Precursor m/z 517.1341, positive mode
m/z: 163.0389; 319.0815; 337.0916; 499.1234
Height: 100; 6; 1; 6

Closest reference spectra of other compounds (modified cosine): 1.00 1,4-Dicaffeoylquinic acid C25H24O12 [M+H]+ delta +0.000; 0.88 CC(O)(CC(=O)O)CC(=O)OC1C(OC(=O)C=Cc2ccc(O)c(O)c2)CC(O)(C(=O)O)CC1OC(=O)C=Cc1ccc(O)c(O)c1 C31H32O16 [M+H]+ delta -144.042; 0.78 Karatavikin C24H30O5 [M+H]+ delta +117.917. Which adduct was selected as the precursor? [M+H]+. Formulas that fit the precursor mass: C26H29Cl2F3OS (0.0 ppm), C25H24O12 (+0.1 ppm), C31H26Cl2O3 (+1.8 ppm); 290 CHNOPSFCl formulas within 5 ppm. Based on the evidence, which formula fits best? C25H24O12. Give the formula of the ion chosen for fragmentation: C25H25O12+. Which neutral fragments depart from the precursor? H2O (water) to 499.1234. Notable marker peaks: 163.0389 = caffeoyl acylium. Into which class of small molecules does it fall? Organic oxygen compounds > Organooxygen compounds > Alcohols and polyols. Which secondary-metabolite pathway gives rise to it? Shikimates and Phenylpropanoids > Phenylpropanoids (C6-C3) > Cinnamic acids and derivatives. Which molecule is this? Dicaffeoylquinic acid. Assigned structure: O=C(C=Cc1ccc(O)c(O)c1)OC1CC(O)(C(=O)O)CC(OC(=O)C=Cc2ccc(O)c(O)c2)C1O. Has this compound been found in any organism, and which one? Ipomoea batatas, Solidago canadensis, Pyrus communis and 44 more. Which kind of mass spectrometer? Orbitrap ID-X. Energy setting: NCE 20%.
